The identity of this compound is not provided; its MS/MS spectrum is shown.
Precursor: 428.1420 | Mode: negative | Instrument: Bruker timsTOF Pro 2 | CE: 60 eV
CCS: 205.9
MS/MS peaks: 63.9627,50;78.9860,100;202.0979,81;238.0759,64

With [M-H]- as the ion type, we get M = 428.1420 + 1.0073 = 429.1493.
The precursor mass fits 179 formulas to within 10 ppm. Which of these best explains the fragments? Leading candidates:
C14H25F2N5O6S -0.2 ppm, 100%
C11H28N9O3PS2 -0.3 ppm, 100%
C16H22F2N7O3P +0.7 ppm, 83%
C19H28ClN3O4S +0.9 ppm, 100%
C18H28N3O5PS +1.3 ppm, 100%
While C19H28ClN3O4S and C14H25F2N5O6S explain an equal share of the peaks, the assignment goes to C19H28ClN3O4S (+0.9 ppm, RDBE 7).
Interpretation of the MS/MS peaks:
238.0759 C11H13ClN3O-, loss of C8H14O3S
202.0979 C11H12N3O-, loss of C8H15ClO3S
78.9860 CH3O2S-, loss of C18H24ClN3O2
63.9627 O2S-, loss of C19H27ClN3O2
Cleavage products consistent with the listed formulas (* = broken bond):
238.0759 *Nc1ncc(C(=O)N2CCCCC2)cc1Cl
202.0979 *Nc1ncc(C(=O)N2CCCCC2)cc1*
78.9860 *S(C)(=O)=O
Spectrum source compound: c1(Cl)cc(C(=O)N2CCCCC2)cnc1NCC1(CS(C)(=O)=O)CCOCC1, C19H28ClN3O4S.
